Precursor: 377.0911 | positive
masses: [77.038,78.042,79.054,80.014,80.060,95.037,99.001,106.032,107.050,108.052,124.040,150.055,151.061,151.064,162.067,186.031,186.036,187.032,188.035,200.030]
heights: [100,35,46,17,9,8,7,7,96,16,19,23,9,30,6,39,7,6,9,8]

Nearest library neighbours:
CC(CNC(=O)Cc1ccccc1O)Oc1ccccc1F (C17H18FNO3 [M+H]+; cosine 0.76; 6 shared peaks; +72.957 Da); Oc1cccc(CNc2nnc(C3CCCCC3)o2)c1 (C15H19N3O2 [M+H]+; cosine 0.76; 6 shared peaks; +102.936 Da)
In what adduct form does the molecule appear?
[M+H]+
Which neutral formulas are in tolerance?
C18H17ClN2O5 (+3.3 ppm), C13H22F2O6S2 (+3.3 ppm), C22H17ClN2S (+9.9 ppm); 164 CHNOPSFCl formulas within 10 ppm
Assigned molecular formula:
C18H17ClN2O5
Write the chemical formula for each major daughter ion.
186.031 C8H9ClNO2+, 150.055 C8H8NO2+, 107.050 C7H7O+, 79.054 C6H7+, 77.038 C6H5+
Write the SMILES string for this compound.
O=C(COc1ccccc1)NCC(=O)Nc1cc2c(cc1Cl)OCCO2
Instrument:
Bruker timsTOF Pro 2
Energy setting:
60 eV
Collision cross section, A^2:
200.8
